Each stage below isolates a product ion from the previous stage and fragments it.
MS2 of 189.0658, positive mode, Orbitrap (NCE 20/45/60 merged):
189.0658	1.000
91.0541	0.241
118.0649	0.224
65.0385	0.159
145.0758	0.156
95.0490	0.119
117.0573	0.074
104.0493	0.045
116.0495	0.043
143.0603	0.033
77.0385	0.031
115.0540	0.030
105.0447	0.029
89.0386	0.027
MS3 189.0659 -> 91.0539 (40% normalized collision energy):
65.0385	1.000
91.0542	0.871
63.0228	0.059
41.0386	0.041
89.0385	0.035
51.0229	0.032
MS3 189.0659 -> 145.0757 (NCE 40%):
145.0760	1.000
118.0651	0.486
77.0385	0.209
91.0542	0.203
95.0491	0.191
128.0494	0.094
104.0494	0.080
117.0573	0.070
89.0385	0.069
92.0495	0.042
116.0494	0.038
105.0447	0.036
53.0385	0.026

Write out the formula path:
C10H9N2O2+ -(CO2)-> C9H9N2+
ADDUCT	[M+H]+
FORMULA	C10H8N2O2
NAME	4-(1H-Pyrazol-1-yl)benzoic acid
SMILES	O=C(O)c1ccc(-n2cccn2)cc1
